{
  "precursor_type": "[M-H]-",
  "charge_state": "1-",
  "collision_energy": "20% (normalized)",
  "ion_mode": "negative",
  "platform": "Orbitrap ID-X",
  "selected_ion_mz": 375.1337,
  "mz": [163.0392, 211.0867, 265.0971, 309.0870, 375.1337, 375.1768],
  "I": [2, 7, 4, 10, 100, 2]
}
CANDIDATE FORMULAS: C14H25Cl2F3N4 (+0.4 ppm), C22H20N2O4 (-3.5 ppm), C11H25FN4O7S (-4.8 ppm); 59 CHNOPSFCl formulas within 5 ppm
FORMULA: C22H20N2O4
SMILES: O=C(Nc1cccc(NC(=O)C2C3CC4OC(=O)C2C4C3)c1)c1ccccc1
